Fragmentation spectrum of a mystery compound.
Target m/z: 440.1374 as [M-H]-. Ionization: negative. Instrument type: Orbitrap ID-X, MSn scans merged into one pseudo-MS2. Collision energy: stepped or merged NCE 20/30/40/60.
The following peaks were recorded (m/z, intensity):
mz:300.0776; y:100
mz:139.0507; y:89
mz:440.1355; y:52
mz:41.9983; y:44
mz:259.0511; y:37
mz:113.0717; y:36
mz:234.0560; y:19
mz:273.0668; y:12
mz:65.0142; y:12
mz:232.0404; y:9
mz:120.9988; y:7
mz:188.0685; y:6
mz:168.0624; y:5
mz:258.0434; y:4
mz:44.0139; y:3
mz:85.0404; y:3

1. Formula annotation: C19H22F3N5O2S
2. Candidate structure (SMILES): Cc1nc(NC(=O)N2CCCC2C(N)=O)sc1-c1ccnc(C(C)(C)C(F)(F)F)c1
3. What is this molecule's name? alpelisib
